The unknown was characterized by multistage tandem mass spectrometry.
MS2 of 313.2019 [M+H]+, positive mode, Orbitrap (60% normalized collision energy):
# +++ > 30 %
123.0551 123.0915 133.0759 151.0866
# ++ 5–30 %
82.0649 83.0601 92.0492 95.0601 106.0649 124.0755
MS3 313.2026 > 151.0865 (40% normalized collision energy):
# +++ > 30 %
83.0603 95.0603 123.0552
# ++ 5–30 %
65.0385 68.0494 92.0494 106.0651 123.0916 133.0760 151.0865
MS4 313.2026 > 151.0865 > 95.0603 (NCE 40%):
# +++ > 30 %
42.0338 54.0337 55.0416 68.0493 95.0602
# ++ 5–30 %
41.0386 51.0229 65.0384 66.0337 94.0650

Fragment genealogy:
C18H25N4O+ -(C10H14N2)-> C8H11N2O+ -(C3H4O)-> C5H7N2+
- What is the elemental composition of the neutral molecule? C18H24N4O
- Structure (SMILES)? CC(C)c1nn(C)cc1C(=O)N1CC(N)C(c2ccccc2)C1
